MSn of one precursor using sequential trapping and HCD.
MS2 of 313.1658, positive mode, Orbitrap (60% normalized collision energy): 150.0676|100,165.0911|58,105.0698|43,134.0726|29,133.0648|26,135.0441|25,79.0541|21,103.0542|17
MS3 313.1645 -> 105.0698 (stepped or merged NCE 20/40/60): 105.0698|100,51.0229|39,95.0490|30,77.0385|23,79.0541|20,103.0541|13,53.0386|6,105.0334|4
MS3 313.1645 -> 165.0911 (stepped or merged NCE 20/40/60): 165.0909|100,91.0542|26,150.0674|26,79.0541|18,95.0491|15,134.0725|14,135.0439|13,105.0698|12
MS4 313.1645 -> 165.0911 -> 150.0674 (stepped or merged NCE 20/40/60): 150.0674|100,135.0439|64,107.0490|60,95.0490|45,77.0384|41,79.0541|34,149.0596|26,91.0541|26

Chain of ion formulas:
C17H21N4O2+ -(C9H12N4O2)-> C8H9+
C17H21N4O2+ -(C7H8N4)-> C10H13O2+ -(CH3)-> C9H10O2+
1. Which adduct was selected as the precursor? [M+H]+
2. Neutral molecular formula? C17H20N4O2
3. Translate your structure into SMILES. C(CNc1nccn2nc(C)cc12)c1ccc(OC)c(OC)c1
